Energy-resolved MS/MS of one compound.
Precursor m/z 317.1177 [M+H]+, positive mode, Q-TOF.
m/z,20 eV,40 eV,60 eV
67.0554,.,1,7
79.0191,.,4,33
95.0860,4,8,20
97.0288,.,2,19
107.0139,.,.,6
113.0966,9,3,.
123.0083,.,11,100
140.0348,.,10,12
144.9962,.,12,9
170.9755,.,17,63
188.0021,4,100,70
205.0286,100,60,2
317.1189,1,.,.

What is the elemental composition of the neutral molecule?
C13H20N2O5S
Annotated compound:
N-(4-ethyloxan-4-yl)-5-methyl-4-sulfamoylfuran-2-carboxamide
Propose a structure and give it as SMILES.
CCC1(NC(=O)c2cc(S(N)(=O)=O)c(C)o2)CCOCC1
